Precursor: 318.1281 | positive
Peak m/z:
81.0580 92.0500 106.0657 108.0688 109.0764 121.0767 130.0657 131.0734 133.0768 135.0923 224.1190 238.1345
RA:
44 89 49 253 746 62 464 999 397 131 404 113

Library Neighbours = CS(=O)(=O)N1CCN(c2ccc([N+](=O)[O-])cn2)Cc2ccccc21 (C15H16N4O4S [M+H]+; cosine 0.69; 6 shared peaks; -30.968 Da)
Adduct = [M+H]+
Candidate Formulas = C21H16FNO (-2.4 ppm), C15H24ClNO2S (-2.5 ppm), C16H19N3O2S (+3.2 ppm), C13H17F2N3O4 (+6.7 ppm), C13H20F5NS (-8.9 ppm); 49 CHNOPSFCl formulas within 10 ppm
Formula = C16H19N3O2S
Smiles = Cc1ccnc(N2CCN(S(C)(=O)=O)c3ccccc3C2)c1
Instrument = Bruker timsTOF Pro 2
Collision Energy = 40 eV
Ccs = 164.4
